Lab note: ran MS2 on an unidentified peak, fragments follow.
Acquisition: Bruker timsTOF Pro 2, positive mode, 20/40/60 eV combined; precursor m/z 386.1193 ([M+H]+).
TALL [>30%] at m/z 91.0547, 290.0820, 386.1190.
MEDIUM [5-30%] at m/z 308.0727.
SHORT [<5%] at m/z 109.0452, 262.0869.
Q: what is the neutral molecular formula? C24H16FNO3
Candidate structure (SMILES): c1ccc(CN2C(=O)c3oc4ccccc4c(=O)c3C2c2ccc(F)cc2)cc1
